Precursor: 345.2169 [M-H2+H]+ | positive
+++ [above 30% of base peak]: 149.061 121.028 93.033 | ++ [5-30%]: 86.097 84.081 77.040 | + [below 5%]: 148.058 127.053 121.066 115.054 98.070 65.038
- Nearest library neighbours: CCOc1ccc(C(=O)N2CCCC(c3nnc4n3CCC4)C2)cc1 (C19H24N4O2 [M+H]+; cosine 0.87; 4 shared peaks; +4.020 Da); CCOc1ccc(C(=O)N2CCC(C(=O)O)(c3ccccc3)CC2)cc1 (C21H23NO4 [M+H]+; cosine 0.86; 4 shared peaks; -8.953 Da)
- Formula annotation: C20H30N2O3
- Substructures: amide; tertiary amine; benzene ring; piperidine
- Suggested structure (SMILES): CCOc1ccc(C(=O)NCC2(N3CCCCC3)CCOCC2)cc1
- Compound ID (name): 4-ethoxy-N-{[4-(piperidin-1-yl)oxan-4-yl]methyl}benzamide
- Instrument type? Bruker timsTOF Pro 2
- CE: 60 eV
- CCS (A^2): 185.8
